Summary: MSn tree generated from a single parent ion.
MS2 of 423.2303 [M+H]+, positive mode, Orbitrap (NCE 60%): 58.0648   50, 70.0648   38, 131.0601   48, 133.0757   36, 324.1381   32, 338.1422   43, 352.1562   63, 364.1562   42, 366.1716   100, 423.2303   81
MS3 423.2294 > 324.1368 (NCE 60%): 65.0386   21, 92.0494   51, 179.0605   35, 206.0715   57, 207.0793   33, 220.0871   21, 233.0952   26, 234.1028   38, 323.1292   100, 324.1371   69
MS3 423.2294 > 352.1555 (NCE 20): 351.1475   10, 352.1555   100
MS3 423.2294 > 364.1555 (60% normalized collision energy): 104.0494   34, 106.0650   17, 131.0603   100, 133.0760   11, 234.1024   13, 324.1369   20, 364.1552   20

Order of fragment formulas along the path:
C26H27N6+ -(C5H11N2)-> C21H16N4+
C26H27N6+ -(C4H9N)-> C22H18N5+
C26H27N6+ -(C3H9N)-> C23H18N5+
Formula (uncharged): C26H26N6. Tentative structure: c12ccc(N3CCN(C)CC3)cc1[nH]c(-c1ccc3nc(-c4ccc(C)cc4)[nH]c3c1)n2.
